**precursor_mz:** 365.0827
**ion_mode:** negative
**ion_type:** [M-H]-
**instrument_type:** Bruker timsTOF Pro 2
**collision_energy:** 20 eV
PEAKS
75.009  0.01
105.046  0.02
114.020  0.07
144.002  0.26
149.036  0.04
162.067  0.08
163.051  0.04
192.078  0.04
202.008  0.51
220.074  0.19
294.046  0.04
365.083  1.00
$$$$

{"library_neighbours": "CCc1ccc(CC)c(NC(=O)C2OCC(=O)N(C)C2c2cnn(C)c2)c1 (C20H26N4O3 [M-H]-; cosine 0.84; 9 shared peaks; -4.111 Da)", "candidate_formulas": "C16H16ClFN4O3 (+1.3 ppm), C15H20ClFO7 (+5.0 ppm), C11H18F4N2O5S (+7.4 ppm); 149 CHNOPSFCl formulas within 10 ppm", "formula": "C16H16ClFN4O3", "smiles": "CN1C(=O)COC(C(=O)Nc2cccc(F)c2Cl)C1c1cnn(C)c1", "name": "rac-(2R,3S)-N-(2-chloro-3-fluorophenyl)-4-methyl-3-(1-methyl-1H-pyrazol-4-yl)-5-oxomorpholine-2-carboxamide"}
